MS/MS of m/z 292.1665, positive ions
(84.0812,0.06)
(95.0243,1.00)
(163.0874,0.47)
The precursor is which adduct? [M+H]+. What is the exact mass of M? 291.1583. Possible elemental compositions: C14H26ClNO3 (-3.1 ppm), C15H21N3O3 (+3.2 ppm), C13H18FN7 (-5.3 ppm), C10H22ClN7O (+6.1 ppm), C10H21F4N3O2 (+7.7 ppm); 15 CHNOPSFCl formulas within 10 ppm. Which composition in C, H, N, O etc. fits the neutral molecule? C15H21N3O3. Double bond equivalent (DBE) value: 7. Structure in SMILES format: O=C(O)C1CCCCN1C(=O)c1ccn(C2CCCC2)n1. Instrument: Bruker timsTOF Pro 2. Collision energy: 40 eV. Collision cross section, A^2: 168.5.
